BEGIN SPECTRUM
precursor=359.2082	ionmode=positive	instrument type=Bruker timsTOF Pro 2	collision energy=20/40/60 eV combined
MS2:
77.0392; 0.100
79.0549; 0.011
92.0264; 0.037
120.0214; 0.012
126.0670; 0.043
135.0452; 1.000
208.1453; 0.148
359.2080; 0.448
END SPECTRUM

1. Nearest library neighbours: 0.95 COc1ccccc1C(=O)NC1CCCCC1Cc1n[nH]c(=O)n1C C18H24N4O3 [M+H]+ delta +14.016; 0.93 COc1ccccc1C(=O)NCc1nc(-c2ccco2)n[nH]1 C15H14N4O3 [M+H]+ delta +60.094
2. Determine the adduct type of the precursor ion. [M+H]+
3. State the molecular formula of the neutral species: C19H26N4O3
4. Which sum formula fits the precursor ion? C19H27N4O3+
5. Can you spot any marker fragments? 135.0452 = methylenedioxybenzyl or methoxybenzoyl, 77.0392 = phenyl
6. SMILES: COc1ccccc1C(=O)NC1CCCCC1Cc1nn(C)c(=O)n1C
